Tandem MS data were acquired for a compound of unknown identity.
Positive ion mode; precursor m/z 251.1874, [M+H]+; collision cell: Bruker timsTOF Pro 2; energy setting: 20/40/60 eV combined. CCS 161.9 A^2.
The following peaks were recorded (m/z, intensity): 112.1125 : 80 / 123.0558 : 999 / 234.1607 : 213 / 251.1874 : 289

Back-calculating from [M+H]+, 251.1874 - 1.0073 yields a neutral mass of 250.1801 Da.
Filtering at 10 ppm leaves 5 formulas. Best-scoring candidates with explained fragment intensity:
C10H23FN4O2 -1.5 ppm, 6%
C13H22N4O +3.0 ppm, 100%
C11H27N2O2P -3.6 ppm, 6%
C13H22N4O (+3.0 ppm, RDBE 5) gives the best fit to the product ions.
Breaking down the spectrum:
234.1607 C13H20N3O+, loss of ammonia (H3N)
123.0558 C6H7N2O+, loss of C7H16N2
112.1125 C7H14N+, loss of C6H9N3O
Identified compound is 1-[1-(1,5-dimethyl-1H-pyrazole-4-carbonyl)-3-methylpiperidin-2-yl]methanamine; C13H22N4O; Cc1c(C(=O)N2CCCC(C)C2CN)cnn1C
